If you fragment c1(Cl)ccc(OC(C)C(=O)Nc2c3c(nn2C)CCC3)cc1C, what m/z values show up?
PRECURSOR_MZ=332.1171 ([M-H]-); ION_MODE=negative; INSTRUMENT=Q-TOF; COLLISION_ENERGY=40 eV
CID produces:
high [> 30 %]:
141.011 [C7H6ClO-]
mid [5–30 %]:
260.097 [C14H15ClN3-] / 190.099 [C10H12N3O-]
low [≤ 5 %]:
136.088 [C7H10N3-] / 244.065 [C13H11ClN3-] / 245.071 / 137.072
CCS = 183.8
